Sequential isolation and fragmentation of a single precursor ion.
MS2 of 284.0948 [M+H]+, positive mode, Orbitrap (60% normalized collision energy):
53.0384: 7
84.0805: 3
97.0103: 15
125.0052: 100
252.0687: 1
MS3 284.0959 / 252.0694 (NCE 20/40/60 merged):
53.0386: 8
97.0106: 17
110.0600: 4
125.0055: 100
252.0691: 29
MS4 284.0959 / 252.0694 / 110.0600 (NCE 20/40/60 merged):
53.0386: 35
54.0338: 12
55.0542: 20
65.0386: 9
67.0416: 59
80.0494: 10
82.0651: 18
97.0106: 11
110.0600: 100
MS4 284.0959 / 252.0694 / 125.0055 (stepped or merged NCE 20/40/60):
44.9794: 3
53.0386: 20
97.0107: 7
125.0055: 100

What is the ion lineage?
C13H18NO4S+, minus CH4O gives C12H14NO3S+, minus C6H6O2S gives C6H8NO+
C13H18NO4S+, minus CH4O gives C12H14NO3S+, minus C6H9NO2 gives C6H5OS+
{"formula": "C13H17NO4S", "smiles": "COCc1ccsc1C(=O)N1CCCC(C(=O)O)C1"}
